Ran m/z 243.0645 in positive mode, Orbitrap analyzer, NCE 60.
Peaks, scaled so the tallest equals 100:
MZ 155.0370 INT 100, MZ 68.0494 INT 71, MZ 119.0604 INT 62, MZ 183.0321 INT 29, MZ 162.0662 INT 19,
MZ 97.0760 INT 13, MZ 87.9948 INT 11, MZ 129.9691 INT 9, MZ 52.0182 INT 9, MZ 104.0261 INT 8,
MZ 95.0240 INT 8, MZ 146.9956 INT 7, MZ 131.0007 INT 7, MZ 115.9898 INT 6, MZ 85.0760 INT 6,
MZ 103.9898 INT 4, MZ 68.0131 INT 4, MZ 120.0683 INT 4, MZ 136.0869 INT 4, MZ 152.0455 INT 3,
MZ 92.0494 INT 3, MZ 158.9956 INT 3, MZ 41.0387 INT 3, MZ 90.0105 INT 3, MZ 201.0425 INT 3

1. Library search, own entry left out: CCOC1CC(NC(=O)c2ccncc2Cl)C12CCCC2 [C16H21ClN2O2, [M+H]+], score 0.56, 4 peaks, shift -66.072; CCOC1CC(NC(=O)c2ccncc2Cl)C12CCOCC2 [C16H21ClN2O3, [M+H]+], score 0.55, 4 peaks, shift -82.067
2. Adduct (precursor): [M+H]+
3. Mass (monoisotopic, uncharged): 242.0571
4. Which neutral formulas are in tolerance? C9H11ClN4O2 (+0.7 ppm), C9H10F4O3 (+2.5 ppm), C8H19O2PS2 (+3.4 ppm), C6H12ClFN4O3 (-4.0 ppm), C5H9F3N6S (+4.4 ppm); 12 CHNOPSFCl formulas within 5 ppm
5. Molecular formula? C9H11ClN4O2
6. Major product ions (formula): 183.0321 C8H8ClN2O+, 162.0662 C8H8N3O+, 68.0494 C4H6N+
7. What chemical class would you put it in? Diazines / Pyrimidines and pyrimidine derivatives
8. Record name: Tipiracil
9. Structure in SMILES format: C1CC(=N)N(Cc2nc(O)nc(O)c2Cl)C1
